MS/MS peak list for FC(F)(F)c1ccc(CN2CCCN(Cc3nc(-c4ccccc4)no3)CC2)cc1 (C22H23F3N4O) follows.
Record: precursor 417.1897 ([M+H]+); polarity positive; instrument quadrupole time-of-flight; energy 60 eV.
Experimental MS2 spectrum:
70.0653   3.9, 82.0652   7.7, 84.0809   11.8, 109.0455   3.3, 159.0424   100.0, 202.0843   7.0, 214.0848   4.4, 228.0997   4.3
CCS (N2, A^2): 194.0
